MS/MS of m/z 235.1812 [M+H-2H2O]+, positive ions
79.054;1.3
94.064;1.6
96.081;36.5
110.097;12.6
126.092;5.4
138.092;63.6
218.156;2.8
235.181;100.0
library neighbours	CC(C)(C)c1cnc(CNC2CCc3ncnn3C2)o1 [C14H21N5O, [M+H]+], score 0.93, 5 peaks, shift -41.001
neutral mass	270.1943
candidate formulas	C14H26N2O3 (+2.6 ppm), C12H23FN6 (-6.6 ppm), C14H26F4 (-7.4 ppm), C7H23FN8O2 (+8.3 ppm)
formula	C14H26N2O3
fragments	138.092 C8H12NO+, 110.097 C7H12N+, 96.081 C6H10N+
smiles	CCCN(CC(=O)O)C(=O)C(C)N1CCCCCC1
instrument	Bruker timsTOF Pro 2
collision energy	20 eV
ccs	164.1
